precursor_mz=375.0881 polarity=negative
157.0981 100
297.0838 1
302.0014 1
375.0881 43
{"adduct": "[M+HCOO]-", "candidate_formulas": "C15H20Cl2N2O2 (-0.9 ppm), C10H22N2O6S2 (-6.2 ppm), C9H20FN4O4PS (-8.5 ppm); 82 CHNOPSFCl formulas within 10 ppm", "formula": "C15H20Cl2N2O2", "fragments": "157.0981 C7H13N2O2-", "smiles": "C(Cc1cc(Cl)cc(Cl)c1)NC(=O)NC1CCCOCC1", "name": "3-[2-(3,5-dichlorophenyl)ethyl]-1-(oxepan-4-yl)urea", "instrument": "Bruker timsTOF Pro 2", "collision_energy": "20 eV", "ccs": "188.2"}
